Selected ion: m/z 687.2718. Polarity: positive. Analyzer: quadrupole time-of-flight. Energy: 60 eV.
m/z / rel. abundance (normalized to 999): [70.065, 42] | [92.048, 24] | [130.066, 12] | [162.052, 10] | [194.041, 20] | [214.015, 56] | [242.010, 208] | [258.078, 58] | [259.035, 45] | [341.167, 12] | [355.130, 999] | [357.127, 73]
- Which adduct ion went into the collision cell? [2M+Na]+
- Neutral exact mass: 332.1406
- What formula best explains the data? C14H24N2O5S
- What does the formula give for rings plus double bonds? 4
- Notes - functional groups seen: carboxylic acid; amide; sulfonamide; pyrrolidine
- So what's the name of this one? 1-{2-[(4-methylcyclohexyl)sulfamoyl]acetyl}pyrrolidine-2-carboxylic acid
- What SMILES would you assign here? CC1CCC(NS(=O)(=O)CC(=O)N2CCCC2C(=O)O)CC1
